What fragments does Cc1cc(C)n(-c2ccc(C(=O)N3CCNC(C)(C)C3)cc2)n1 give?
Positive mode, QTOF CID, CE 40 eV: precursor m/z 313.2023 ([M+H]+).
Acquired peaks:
[130.0660, 9]
[141.1031, 5]
[144.0819, 2]
[158.0607, 4]
[171.0924, 16]
[199.0872, 100]
[228.1137, 6]
[242.1292, 2]
[313.2028, 25]
CCS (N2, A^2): 186.3
